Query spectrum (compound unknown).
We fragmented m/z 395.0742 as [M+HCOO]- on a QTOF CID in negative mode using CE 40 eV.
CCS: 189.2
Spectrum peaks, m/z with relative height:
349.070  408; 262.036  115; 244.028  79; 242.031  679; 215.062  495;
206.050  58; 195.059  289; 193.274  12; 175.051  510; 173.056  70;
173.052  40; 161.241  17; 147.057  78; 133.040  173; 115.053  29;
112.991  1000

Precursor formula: C14H15ClF3N4O4-
Molecular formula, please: C13H14ClF3N4O2
Double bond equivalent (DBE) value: 7
Tentative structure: CC(=O)NC1CCC(C(F)(F)F)N(C(=O)c2ncncc2Cl)C1
